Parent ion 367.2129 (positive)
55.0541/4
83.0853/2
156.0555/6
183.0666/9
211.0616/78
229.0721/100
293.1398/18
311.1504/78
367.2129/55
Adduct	[M+H]+
Neutral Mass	366.2056
Candidate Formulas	C21H26N4O2 (+0.1 ppm), C18H35FO2S2 (-1.7 ppm), C18H30ClF3N2 (+1.8 ppm); 22 CHNOPSFCl formulas within 5 ppm
Formula	C21H26N4O2
Rdbe	11
Smiles	CCC(C)OC(=O)c1c(N)n(C2CCCCC2)c2nc3ccccc3nc12
Instrument	Orbitrap ID-X
Collision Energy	stepped or merged NCE 20/30/60
